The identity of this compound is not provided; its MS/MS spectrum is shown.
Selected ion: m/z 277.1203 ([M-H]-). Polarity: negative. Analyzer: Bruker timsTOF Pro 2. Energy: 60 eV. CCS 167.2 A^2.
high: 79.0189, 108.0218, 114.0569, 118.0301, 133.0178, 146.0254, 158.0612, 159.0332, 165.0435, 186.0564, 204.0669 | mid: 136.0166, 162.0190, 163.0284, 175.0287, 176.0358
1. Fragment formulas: 159.0332 C9H5NO2-, 158.0612 C10H8NO-, 146.0254 C8H4NO2-, 133.0178 C7H3NO2-, 108.0218 C6H4O2-
2. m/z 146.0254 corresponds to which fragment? C8H4NO2-
3. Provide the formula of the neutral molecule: C14H18N2O4
4. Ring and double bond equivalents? 7
5. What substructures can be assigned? amide, phenol, methoxy, benzene ring, pyrrolidine
6. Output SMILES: CNC(=O)C1CCCN1C(=O)c1cc(OC)ccc1O
